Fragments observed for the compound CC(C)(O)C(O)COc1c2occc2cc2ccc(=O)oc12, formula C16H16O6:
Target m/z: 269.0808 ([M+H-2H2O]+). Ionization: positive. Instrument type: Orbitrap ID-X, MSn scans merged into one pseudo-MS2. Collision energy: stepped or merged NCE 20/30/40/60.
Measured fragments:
strong (>30%): 89.038 115.054 145.028 147.044 173.023 [C10H5O3+] 201.018 [C11H5O4+] 203.034 [C11H7O4+] 269.081 [C16H13O4+]
